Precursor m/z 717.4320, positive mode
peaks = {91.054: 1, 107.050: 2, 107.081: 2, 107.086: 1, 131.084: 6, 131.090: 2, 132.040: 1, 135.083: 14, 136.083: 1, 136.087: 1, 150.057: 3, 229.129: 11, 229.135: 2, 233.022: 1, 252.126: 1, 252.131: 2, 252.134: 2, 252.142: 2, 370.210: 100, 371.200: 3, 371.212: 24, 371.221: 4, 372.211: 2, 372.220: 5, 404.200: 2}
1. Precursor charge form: [2M+Na]+
2. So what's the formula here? C19H29N3O3
3. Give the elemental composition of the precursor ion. C38H58N6NaO6+
4. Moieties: aniline nitrogen, urea, benzene ring
5. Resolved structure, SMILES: CCN1CC(CN(C)C(=O)NC(C)C2CCCO2)Oc2ccccc21
6. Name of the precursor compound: 1-[(4-ethyl-3,4-dihydro-2H-1,4-benzoxazin-2-yl)methyl]-1-methyl-3-[1-(oxolan-2-yl)ethyl]urea
7. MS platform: Bruker timsTOF Pro 2
8. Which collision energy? 60 eV
9. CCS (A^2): 261.5
